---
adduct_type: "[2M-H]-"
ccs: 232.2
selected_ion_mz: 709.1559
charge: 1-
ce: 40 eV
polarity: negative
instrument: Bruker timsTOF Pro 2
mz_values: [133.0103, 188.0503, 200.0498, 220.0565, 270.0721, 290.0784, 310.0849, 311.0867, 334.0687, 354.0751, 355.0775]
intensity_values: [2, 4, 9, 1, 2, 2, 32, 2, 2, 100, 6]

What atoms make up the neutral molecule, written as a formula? C12H16F3N3O4S. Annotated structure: Cc1nn(C)c(C)c1S(=O)(=O)N1CC(C(=O)O)C(C(F)(F)F)C1.
